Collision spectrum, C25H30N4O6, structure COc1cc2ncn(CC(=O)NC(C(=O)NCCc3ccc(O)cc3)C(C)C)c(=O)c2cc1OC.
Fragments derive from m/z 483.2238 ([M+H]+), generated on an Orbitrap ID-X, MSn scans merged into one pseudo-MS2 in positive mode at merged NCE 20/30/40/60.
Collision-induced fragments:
intense, above 30% of base peak: 189.066	219.076. moderate, 5-30%: 64.031	77.039	91.042	119.037	128.037	145.040	146.024	147.031	173.035	174.042	190.050	191.045	207.076	247.071.
